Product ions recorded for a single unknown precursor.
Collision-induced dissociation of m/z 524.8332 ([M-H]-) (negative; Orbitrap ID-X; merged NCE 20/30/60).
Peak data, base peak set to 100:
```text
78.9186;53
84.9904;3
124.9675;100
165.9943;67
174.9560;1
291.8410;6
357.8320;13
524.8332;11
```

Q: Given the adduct [M-H]-, what is the neutral mass? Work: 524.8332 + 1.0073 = 525.8405 Da.
The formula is C13H6Br2F6N2O2S (-3.1 ppm, RDBE 8).
My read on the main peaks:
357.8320 C8HBr2F3NO2-, loss of C5H4F3NS
291.8410 C7HBr2FNO-, loss of C6H4F5NOS
165.9943 C5H3F3NS-, loss of C8H2Br2F3NO2
84.9904 CF3O-, loss of C12H5Br2F3N2OS
78.9186 Br-, loss of C13H5BrF6N2O2S; bromide
Spectrum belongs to Thifluzamide (C13H6Br2F6N2O2S); structure given as Cc1nc(C(F)(F)F)c(C(=O)Nc2c(Br)cc(OC(F)(F)F)cc2Br)s1.
Other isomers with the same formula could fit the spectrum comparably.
